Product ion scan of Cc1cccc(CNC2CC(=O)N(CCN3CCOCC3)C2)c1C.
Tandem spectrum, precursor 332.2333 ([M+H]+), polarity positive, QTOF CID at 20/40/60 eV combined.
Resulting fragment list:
{"peakList": [[91.055, 12, "C7H7+"], [110.061, 9, "C6H8NO+"], [119.086, 100, "C9H11+"], [212.140, 7, "C10H18N3O2+"], [245.166, 24, "C15H21N2O+"], [332.234, 98, "C19H30N3O2+"]]}
CCS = 179.5
